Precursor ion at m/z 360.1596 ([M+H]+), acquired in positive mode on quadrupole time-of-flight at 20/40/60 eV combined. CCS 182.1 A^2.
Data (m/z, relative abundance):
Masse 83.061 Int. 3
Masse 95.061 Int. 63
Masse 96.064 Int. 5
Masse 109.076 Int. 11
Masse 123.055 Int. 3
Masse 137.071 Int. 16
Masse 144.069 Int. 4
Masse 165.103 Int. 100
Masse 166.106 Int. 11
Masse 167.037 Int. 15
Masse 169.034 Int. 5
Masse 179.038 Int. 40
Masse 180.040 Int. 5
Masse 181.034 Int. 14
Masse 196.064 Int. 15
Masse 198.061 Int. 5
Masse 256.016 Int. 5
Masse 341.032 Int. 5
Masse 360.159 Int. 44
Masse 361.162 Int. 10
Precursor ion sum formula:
C18H23ClN5O+
Single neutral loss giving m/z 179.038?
C9H15N3O
Predicted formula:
C18H22ClN5O
Tentative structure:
Cn1cc(C2OCCCC2NCc2nc3cc(Cl)ccc3n2C)cn1
